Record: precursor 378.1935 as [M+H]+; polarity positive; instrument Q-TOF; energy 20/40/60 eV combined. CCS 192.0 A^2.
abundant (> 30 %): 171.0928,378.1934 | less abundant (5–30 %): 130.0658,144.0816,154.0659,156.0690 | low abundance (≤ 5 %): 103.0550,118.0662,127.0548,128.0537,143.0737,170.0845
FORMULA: C21H23N5O2
SMILES: c1(CNC(=O)c2cc(N3CCOCC3)ccn2)ccccc1-n1ccc(C)n1
NAME: N-{[2-(3-methyl-1H-pyrazol-1-yl)phenyl]methyl}-4-(morpholin-4-yl)pyridine-2-carboxamide
